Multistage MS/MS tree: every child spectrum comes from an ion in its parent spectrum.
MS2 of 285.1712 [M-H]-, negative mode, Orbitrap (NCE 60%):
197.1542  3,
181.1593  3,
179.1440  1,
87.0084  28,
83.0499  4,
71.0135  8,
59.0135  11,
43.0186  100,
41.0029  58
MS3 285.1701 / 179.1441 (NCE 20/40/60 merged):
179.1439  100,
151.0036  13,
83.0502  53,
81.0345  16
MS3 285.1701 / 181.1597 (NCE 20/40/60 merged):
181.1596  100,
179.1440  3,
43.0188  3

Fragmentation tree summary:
C15H25O5-, minus C3H6O4 gives C12H19O-
C15H25O5-, minus C3H4O4 gives C12H21O-
{"formula": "C15H26O5", "smiles": "C(CCCC=CCCCCC)(C(=O)O)C(O)CC(=O)O"}
